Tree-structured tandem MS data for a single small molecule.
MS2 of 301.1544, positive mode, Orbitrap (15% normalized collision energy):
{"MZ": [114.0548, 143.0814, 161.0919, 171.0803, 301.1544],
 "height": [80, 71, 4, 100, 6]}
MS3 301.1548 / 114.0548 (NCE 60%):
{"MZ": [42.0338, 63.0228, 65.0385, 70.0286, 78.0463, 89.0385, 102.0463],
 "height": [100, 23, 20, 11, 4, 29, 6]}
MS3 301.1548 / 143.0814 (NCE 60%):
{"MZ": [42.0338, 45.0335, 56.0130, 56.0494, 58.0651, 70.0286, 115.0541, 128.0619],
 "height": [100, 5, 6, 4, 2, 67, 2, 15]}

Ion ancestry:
C17H21N2O3+, minus C12H13NO gives C5H8NO2+
C17H21N2O3+, minus C11H10O gives C6H11N2O2+
- Adduct: [M+H]+
- Formula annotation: C17H20N2O3
- Propose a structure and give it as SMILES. COc1ccc2ccccc2c1CNC(=O)N1CCOCC1
